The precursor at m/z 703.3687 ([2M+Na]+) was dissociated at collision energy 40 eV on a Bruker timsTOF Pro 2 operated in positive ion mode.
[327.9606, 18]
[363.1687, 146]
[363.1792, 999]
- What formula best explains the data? C19H24N4O2
- Major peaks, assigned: 363.1792 C19H24N4NaO2+
